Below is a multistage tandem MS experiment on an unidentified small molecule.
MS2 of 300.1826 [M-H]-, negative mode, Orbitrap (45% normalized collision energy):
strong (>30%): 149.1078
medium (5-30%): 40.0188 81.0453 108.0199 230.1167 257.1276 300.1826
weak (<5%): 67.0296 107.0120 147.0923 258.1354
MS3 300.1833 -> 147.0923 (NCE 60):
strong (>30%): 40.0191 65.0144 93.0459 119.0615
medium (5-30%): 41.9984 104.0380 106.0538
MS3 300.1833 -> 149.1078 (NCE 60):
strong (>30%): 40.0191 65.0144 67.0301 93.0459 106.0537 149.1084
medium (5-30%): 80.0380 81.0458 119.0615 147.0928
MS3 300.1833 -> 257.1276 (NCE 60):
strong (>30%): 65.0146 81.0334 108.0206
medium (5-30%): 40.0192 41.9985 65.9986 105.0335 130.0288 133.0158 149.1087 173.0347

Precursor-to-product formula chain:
C16H22N5O- -(C7H11N3O)-> C9H11N2-
C16H22N5O- -(C7H9N3O)-> C9H13N2-
C16H22N5O- -(C3H7)-> C13H15N5O-
formula: C16H23N5O
smiles: c1nn(C(C)C)cc1NC(=O)c1cc(C2CCCCC2)[nH]n1
